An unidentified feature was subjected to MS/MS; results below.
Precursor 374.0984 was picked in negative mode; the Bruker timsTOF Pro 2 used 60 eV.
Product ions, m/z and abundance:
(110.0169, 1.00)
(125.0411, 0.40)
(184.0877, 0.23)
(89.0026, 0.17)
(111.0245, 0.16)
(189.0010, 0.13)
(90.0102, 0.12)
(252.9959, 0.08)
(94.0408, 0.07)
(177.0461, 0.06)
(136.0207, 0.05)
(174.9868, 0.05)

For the [M-H]- case the neutral comes to 374.0984 + 1.0073 = 375.1057 Da.
118 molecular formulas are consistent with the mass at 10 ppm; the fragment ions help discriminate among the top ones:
C19H22NO3PS -0.3 ppm, 100%
C11H18FN9OS2 -0.8 ppm, 100%
C20H22ClNO2S -0.8 ppm, 100%
C18H18FN3O3S +1.0 ppm, 100%
C17H17N3O7 -2.6 ppm, 100%
Equal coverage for C18H18FN3O3S and C17H17N3O7 in the MS/MS; the formula we report is C18H18FN3O3S (+1.0 ppm, RDBE 11).
Main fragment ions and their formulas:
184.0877 C11H10N3-, loss of C7H7FO3S
174.9868 C6H4FO3S-, loss of C12H13N3
125.0411 C7H6FO-, loss of C11H11N3O2S
94.0408 C4H4N3-, loss of C14H13FO3S
89.0026 C6HO-, loss of C12H16FN3O2S
Parts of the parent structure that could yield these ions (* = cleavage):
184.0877 *Nc1ccnn1Cc1ccc(C)cc1
174.9868 *Oc1cc(S(*)(=O)=O)ccc1F
125.0411 *c1ccc(F)c(OC)c1
94.0408 *Cn1nccc1N*
Hit: 4-fluoro-3-methoxy-N-{1-[(4-methylphenyl)methyl]-1H-pyrazol-5-yl}benzene-1-sulfonamide, C18H18FN3O3S, COc1cc(S(=O)(=O)Nc2ccnn2Cc2ccc(C)cc2)ccc1F
